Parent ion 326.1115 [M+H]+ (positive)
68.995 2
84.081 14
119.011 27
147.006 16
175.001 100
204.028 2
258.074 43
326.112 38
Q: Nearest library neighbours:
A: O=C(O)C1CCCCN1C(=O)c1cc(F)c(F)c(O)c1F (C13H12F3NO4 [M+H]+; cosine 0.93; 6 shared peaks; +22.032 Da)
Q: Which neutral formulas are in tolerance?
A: C10H20FN5O2S2 (-0.1 ppm), C10H20N3O7P (+1.0 ppm), C15H14F3N3O2 (+1.3 ppm), C12H15F4N3O3 (-2.2 ppm), C14H22Cl2FNO2 (+9.4 ppm); 60 CHNOPSFCl formulas within 10 ppm
Q: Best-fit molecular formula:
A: C15H14F3N3O2
Q: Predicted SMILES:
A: O=C(c1cc(F)c(F)c(O)c1F)N1CCCC(n2cccn2)C1
Q: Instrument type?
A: Bruker timsTOF Pro 2
Q: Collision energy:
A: stepped 20/40/60 eV
Q: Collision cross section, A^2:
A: 166.6
